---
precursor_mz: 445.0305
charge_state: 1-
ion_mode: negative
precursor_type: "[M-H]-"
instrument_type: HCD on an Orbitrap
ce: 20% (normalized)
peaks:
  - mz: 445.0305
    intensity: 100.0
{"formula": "C22H15BrN4O2"}
